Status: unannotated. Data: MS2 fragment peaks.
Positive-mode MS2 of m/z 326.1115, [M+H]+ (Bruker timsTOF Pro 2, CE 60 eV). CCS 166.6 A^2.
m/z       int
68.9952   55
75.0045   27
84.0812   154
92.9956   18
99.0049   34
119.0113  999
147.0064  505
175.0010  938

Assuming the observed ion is [M+H]+, M is 326.1115 - 1.0073 = 325.1042 Da.
We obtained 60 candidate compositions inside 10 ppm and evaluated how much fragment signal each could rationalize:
C15H14F3N3O2 +1.3 ppm, 100%
C12H15N5O6 +6.1 ppm, 100%
C17H15N3O4 -6.3 ppm, 100%
Tie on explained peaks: C15H14F3N3O2 vs C12H15N5O6. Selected C15H14F3N3O2 at +1.3 ppm, RDBE 9.
Which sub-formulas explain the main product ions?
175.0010 C7H2F3O2+, loss of C8H13N3
147.0064 C6H2F3O+, loss of C9H13N3O
119.0113 C5H2F3+, loss of C10H13N3O2
84.0812 C5H10N+, loss of C10H5F3N2O2; tetrahydropyridinium (piperidine type)
Fragmentation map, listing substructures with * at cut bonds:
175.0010 *C(=O)c1cc(F)c(F)c(O)c1F
147.0064 *c1cc(F)c(F)c(O)c1F
84.0812 *C1CCCN(*)C1
Identified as c1(O)c(F)c(F)cc(C(=O)N2CCCC(n3cccn3)C2)c1F (molecular formula C15H14F3N3O2).
